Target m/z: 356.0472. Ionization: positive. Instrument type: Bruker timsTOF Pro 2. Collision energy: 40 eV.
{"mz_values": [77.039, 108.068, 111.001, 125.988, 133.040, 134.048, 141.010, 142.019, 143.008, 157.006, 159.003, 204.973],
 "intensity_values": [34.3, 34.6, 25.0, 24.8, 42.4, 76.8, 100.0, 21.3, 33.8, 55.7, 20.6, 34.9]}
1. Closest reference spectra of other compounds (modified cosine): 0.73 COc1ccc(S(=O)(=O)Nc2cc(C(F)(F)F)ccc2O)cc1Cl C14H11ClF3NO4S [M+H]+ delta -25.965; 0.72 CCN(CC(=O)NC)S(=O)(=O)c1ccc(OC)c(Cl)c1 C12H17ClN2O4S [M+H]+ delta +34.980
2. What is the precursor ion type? [M+H]+
3. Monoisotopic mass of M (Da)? 355.0394
4. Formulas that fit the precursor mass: C21H10NO3P (+0.3 ppm), C8H17F3N3O3PS2 (-0.5 ppm), C14H14ClN3O4S (+1.6 ppm), C11H12ClF2N3O6 (+4.7 ppm); 134 CHNOPSFCl formulas within 10 ppm
5. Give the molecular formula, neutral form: C14H14ClN3O4S
6. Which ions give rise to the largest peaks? 204.973 C7H6ClO3S+; 141.010 C7H6ClO+; 133.040 C7H5N2O+; 108.068 C6H8N2+; 77.039 C6H5+
7. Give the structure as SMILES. COc1ccc(S(=O)(=O)Nc2cccc(NC(N)=O)c2)cc1Cl
